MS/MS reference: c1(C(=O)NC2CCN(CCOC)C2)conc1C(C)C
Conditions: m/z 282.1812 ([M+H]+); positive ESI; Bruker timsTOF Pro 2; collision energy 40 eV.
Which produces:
68.0141 (15), 70.0661 (27), 96.0086 (33), 96.0815 (99), 113.1078 (61), 128.1075 (100), 139.0871 (14), 145.1343 (52)
